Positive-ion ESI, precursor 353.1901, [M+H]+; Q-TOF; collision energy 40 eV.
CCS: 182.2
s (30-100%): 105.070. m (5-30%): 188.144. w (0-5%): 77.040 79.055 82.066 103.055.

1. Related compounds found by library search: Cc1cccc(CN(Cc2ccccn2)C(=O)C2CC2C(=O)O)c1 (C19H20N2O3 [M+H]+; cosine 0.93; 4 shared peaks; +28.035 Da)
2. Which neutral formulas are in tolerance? C18H25F5O (+0.8 ppm), C18H28N2O3S (+2.2 ppm), C11H22F6N6 (+5.1 ppm), C11H25FN8O2S (+6.5 ppm); 46 CHNOPSFCl formulas within 10 ppm
3. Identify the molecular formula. C18H28N2O3S
4. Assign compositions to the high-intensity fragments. 188.144 C13H18N+, 105.070 C8H9+, 103.055 C8H7+, 79.055 C6H7+, 77.040 C6H5+
5. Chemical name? N-{1-[(2-methylphenyl)methyl]piperidin-4-yl}-1-(oxolan-2-yl)methanesulfonamide
6. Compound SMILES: Cc1ccccc1CN1CCC(NS(=O)(=O)CC2CCCO2)CC1
